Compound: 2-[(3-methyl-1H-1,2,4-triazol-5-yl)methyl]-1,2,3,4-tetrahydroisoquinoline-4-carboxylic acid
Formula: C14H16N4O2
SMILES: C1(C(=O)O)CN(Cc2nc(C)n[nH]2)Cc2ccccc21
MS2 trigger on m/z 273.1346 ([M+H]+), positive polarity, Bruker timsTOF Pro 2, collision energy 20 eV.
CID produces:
273.1354 (97) (C14H17N4O2+)
255.1247 (41) (C14H15N4O+)
227.1303 (100) (C13H15N4+)
225.1138 (3) (C13H13N4+)
210.1029 (2) (C13H12N3+)
190.0871 (18) (C11H12NO2+)
160.0765 (6) (C10H10NO+)
131.0733 (7) (C9H9N+)
130.0655 (11) (C9H8N+)
98.0713 (2) (C4H8N3+)
